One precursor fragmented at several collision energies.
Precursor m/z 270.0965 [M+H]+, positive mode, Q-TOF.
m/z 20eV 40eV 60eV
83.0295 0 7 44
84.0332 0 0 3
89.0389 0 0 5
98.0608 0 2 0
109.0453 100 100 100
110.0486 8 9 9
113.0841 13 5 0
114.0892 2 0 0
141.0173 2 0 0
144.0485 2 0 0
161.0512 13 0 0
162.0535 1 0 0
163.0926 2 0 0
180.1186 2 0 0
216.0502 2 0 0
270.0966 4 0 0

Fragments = 161.0512 C6H11NO2S+; 113.0841 C6H11NO+; 109.0453 C7H6F+
Formula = C13H16FNO2S
Smiles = O=C(CS(=O)Cc1ccccc1F)NCC1CC1
